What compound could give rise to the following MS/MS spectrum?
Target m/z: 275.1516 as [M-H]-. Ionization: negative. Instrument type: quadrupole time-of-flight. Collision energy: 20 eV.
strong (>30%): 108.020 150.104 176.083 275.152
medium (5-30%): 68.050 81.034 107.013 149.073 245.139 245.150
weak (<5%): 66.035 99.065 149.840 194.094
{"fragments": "245.139 C13H17N4O-; 176.083 C9H10N3O-; 150.104 C8H12N3-; 108.020 C4H2N3O-; 107.013 C6H3O2-", "neutral_losses": "CH2O (formaldehyde) to 245.139", "formula": "C14H20N4O2", "smiles": "CC(C1CC1)n1cc(NC(=O)NC2C3COCC32)cn1"}
